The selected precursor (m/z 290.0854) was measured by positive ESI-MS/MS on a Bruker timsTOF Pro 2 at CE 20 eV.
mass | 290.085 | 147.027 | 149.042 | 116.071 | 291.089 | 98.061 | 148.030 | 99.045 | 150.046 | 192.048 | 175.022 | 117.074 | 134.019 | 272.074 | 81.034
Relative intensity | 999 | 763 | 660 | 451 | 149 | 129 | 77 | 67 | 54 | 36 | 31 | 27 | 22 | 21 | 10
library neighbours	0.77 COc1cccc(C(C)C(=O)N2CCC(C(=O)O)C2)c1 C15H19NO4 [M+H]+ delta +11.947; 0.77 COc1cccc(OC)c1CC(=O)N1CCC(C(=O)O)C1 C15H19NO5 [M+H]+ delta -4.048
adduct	[M+H]+
candidate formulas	C7H17ClFN5O2S (+2.0 ppm), C15H15NO3S (+3.0 ppm), C7H20ClN5OS2 (-5.7 ppm); 37 CHNOPSFCl formulas within 10 ppm
formula	C15H15NO3S
smiles	O=C(Cc1csc2ccccc12)NC1CC(C(=O)O)C1
